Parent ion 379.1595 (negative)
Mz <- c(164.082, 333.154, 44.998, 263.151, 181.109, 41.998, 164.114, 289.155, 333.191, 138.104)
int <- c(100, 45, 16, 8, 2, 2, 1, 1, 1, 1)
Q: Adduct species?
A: [M+HCOO]-
Q: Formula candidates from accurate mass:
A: C14H21F3N4O2 (-1.1 ppm), C17H20F2N4O (+2.3 ppm), C17H23FN4S (-4.3 ppm); 17 CHNOPSFCl formulas within 5 ppm
Q: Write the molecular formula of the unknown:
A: C14H21F3N4O2
Q: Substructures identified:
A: alcohol, urea, piperidine, pyrazole, trifluoromethyl
Q: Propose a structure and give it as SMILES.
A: Cc1cc(CC(C)NC(=O)N2CCC(O)(C(F)(F)F)CC2)n[nH]1
Q: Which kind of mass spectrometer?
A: Orbitrap ID-X
Q: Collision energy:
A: NCE 20%
